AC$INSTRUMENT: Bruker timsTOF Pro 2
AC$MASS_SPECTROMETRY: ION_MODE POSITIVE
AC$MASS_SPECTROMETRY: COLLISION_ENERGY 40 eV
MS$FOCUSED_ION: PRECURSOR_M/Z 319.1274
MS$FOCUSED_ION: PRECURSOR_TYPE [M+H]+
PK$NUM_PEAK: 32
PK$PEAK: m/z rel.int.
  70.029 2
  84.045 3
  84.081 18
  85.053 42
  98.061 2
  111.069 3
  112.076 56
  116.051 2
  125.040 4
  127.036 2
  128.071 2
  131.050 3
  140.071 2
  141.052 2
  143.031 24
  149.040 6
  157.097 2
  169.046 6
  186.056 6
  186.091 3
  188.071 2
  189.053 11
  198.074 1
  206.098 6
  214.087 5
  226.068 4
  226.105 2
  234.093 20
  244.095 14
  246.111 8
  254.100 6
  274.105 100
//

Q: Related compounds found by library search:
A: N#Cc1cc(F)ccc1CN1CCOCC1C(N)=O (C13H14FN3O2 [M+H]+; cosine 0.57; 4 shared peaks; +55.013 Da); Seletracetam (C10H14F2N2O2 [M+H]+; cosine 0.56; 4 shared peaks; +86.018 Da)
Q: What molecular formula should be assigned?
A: C14H17F3N2O3
Q: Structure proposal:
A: NC(=O)C1COCCN1CCOc1ccccc1C(F)(F)F
